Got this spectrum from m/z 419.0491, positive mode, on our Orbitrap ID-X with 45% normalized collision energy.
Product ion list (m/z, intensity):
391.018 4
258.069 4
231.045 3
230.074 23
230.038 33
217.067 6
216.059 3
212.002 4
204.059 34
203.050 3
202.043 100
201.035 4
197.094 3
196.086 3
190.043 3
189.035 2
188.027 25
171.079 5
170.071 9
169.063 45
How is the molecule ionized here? [M+H]+. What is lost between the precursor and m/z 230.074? C7H5Cl2NO. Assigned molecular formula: C19H16Cl2N4OS. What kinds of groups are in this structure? amide, aniline nitrogen, nitrile, thioether, benzene ring, pyridine, piperidine. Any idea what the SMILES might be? N#Cc1cc2c(nc1SCC(=O)Nc1cc(Cl)ccc1Cl)C1CCN2CC1.
